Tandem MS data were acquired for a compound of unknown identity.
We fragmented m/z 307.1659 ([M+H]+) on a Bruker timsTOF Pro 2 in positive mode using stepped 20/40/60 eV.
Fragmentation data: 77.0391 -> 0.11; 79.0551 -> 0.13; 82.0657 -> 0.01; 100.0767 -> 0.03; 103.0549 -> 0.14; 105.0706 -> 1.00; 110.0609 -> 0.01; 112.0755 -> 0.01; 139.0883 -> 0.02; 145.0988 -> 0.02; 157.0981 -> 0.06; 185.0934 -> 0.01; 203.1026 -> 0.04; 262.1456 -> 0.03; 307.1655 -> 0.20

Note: [M+H]+ assumed; M = 307.1659 - 1.0073 = 306.1586 Da.
Entry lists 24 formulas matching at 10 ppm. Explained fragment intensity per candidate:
C16H22N2O4 +2.2 ppm, 95%
C14H19FN6O -5.9 ppm, 89%
C17H23FN2S +6.6 ppm, 89%
With C16H22N2O4, the peak at m/z 157.0981 becomes C7H13N2O2+; with C14H19FN6O it stays unassigned.
Best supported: C16H22N2O4, mass error +2.2 ppm, RDBE 7.
Fragment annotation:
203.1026 C8H15N2O4+, loss of C8H8
157.0981 C7H13N2O2+, loss of C9H10O2
105.0706 C8H9+, loss of C8H14N2O4
103.0549 C8H7+, loss of C8H16N2O4
79.0551 C6H7+, loss of C10H16N2O4
77.0391 C6H5+, loss of C10H18N2O4; phenyl
Fragment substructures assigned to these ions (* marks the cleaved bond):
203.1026 *OCC(=O)N1CCCC(O)(C(N)=O)C1
157.0981 *C(=O)N1CCCC(*)(C(N)=O)C1
105.0706 *CCc1ccccc1
103.0549 *CCc1ccccc1
Hit: 3-hydroxy-1-[2-(2-phenylethoxy)acetyl]piperidine-3-carboxamide, C16H22N2O4, NC(=O)C1(O)CCCN(C(=O)COCCc2ccccc2)C1
